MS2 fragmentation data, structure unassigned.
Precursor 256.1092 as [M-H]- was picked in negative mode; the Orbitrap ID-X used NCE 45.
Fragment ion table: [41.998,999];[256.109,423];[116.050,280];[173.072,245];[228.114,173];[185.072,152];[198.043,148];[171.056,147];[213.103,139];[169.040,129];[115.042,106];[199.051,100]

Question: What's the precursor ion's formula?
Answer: C14H14N3O2-
Question: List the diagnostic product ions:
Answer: 41.998 = cyanate
Question: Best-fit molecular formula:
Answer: C14H15N3O2
Question: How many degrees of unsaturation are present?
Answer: 9
Question: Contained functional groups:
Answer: amide; lactam; benzene ring; indole
Question: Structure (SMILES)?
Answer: O=C1CN(C(=O)c2ccc3cc[nH]c3c2)CCCN1
Question: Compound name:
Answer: 4-(1H-indole-6-carbonyl)-1,4-diazepan-2-one
